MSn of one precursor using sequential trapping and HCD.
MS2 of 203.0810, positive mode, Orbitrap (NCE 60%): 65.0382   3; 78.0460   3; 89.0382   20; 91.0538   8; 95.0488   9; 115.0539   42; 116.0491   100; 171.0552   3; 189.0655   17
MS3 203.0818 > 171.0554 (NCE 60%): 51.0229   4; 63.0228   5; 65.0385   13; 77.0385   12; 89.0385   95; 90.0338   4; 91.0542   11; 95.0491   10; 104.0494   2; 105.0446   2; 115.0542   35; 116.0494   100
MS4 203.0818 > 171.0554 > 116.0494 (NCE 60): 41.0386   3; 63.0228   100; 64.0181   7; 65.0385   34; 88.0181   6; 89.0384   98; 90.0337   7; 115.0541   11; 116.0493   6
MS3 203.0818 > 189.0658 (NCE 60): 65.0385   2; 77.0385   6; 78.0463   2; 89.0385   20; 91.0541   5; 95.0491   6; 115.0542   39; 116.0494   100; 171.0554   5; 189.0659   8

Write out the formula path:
C11H11N2O2+ -(CH4O)-> C10H7N2O+ -(C2HNO)-> C8H6N+
C11H11N2O2+ -(CH2)-> C10H9N2O2+
ADDUCT	[M+H-H2O]+
FORMULA	C11H12N2O3
SMILES	O=C(Nc1cccc(C(=O)O)c1)NC1CC1
NAME	3-[(cyclopropylcarbamoyl)amino]benzoic acid
